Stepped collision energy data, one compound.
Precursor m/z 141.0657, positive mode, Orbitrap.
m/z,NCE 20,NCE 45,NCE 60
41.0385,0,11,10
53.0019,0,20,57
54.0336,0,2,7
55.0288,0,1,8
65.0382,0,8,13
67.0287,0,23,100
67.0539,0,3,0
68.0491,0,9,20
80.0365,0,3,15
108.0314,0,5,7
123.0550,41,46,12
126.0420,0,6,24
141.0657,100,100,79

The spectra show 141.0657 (C6H9N2O2+) as the strongest signal at low energy, with 67.0287 (C3H3N2+) taking its place at high energy.
1. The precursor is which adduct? [M+H]+
2. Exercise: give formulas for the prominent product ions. 126.0420 C5H6N2O2+, 123.0550 C6H7N2O+, 80.0365 C4H4N2+, 67.0287 C3H3N2+
3. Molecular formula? C6H8N2O2
4. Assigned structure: CCc1cc(C(=O)O)n[nH]1
